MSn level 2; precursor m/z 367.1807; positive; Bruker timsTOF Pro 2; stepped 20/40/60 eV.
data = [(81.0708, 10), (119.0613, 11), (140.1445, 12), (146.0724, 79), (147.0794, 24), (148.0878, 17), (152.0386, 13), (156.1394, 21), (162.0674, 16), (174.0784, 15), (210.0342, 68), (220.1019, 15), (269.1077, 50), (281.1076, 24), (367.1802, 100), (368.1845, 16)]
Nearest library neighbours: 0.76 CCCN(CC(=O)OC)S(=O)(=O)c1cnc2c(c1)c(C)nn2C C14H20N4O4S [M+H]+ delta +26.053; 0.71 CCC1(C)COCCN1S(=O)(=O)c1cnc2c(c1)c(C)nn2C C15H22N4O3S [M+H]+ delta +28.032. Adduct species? [M+H]+. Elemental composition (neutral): C17H26N4O3S. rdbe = 7. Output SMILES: c1nc2c(cc1S(=O)(=O)N(CCC)CC1CCCCO1)c(C)nn2C.
